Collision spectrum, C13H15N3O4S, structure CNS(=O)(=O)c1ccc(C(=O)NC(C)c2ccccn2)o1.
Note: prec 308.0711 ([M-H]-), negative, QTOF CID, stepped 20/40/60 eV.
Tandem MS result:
63.963 ... 15
64.971 ... 7
81.022 ... 37
81.025 ... 6
93.999 ... 6
96.045 ... 42
96.048 ... 16
112.041 ... 17
132.013 ... 11
144.984 ... 19
147.056 ... 4
160.007 ... 100
172.061 ... 3
173.070 ... 4
215.082 ... 6
229.081 ... 6
229.085 ... 33
308.071 ... 88
